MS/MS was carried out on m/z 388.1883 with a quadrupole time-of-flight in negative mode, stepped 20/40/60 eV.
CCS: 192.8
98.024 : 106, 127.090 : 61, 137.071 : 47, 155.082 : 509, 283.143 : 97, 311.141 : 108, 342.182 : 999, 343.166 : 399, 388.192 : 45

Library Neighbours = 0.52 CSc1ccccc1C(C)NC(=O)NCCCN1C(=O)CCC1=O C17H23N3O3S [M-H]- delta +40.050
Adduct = [M+HCOO]-
Formula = C19H25N3O3
Smiles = O=C(NCCCN1C(=O)CCC1=O)NC1CCCCc2ccccc21
